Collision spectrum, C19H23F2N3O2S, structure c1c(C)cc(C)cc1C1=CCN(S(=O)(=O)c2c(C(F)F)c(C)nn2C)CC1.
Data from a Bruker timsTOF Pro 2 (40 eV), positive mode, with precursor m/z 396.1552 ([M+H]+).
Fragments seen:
ABUNDANT: 238.046; 146.066. LESS ABUNDANT: 147.073 [C6H9F2N2+]; 211.035; 131.042 [C5H5F2N2+]; 126.059; 105.039. LOW ABUNDANCE: 127.067 [C6H8FN2+].
Collision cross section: 189.5
